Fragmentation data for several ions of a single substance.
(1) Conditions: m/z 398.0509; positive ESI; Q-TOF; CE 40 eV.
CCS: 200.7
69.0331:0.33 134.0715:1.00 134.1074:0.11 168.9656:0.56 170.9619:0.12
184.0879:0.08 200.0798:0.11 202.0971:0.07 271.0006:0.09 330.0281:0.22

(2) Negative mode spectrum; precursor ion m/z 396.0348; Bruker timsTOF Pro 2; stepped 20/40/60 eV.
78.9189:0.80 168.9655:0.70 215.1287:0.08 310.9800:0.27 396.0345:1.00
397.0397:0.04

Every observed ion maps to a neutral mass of 397.0436 from 398.0509 as [M+H]+; 397.0421 from 396.0348 as [M-H]-.
Q: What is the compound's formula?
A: C19H16BrN3O2
Q: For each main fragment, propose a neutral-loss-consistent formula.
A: from the [M+H]+ precursor, 271.0006 C14H10BrN+; 200.0798 C11H10N3O+; 184.0879 C11H10N3+; 168.9656 C7H6Br+; 134.0715 C7H8N3+
Q: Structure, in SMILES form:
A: O=C(Cc1ccc(Br)cc1)Nc1cccc(-c2noc(C3CC3)n2)c1
